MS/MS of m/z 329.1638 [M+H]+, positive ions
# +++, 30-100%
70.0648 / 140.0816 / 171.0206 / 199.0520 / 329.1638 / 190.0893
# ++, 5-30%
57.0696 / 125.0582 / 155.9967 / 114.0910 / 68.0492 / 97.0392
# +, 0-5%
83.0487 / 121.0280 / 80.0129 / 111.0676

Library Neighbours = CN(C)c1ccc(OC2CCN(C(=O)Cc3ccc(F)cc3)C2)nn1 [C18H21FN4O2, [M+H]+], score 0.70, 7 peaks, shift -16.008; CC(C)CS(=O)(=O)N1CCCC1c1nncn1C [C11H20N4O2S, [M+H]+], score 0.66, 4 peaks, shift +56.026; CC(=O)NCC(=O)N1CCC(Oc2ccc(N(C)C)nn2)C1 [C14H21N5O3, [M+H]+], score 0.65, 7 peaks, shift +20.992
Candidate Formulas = C13H26ClFN2O4 (0.0 ppm), C14H24N4O3S (-1.2 ppm), C9H25ClN8OS (+1.4 ppm), C12H18F2N8O (-2.0 ppm), C22H20N2O (-3.2 ppm); 20 CHNOPSFCl formulas within 5 ppm
Formula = C14H24N4O3S
Diagnostic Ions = 70.0648 = pyrrolinium (proline/pyrrolidine immonium); 57.0696 = butyl cation
Groups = sulfonamide, pyrrolidine
Smiles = CCCCS(=O)(=O)N1CCC(Oc2ccc(N(C)C)nn2)C1
Instrument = Orbitrap ID-X
Collision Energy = merged NCE 20/30/60
